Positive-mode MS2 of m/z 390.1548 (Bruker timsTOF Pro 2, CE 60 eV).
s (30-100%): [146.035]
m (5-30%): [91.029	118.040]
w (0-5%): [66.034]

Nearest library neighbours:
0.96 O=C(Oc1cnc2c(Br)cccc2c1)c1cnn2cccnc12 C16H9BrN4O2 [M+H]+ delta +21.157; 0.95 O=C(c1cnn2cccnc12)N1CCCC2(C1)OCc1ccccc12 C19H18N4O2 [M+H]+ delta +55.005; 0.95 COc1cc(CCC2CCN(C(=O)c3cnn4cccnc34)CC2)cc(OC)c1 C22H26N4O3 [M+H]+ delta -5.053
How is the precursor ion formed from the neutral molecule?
[M+H]+
Anyone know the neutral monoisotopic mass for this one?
389.1463
Which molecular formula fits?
C19H18F3N5O
What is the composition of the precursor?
C19H19F3N5O+
Major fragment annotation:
146.035 C7H4N3O+; 118.040 C6H4N3+; 91.029 C5H3N2+
How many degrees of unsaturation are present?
12
Name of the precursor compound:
1-{pyrazolo[1,5-a]pyrimidine-3-carbonyl}-4-{[3-(trifluoromethyl)phenyl]methyl}piperazine
Structure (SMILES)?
c1ccc(C(F)(F)F)cc1CN1CCN(C(=O)c2cnn3cccnc23)CC1
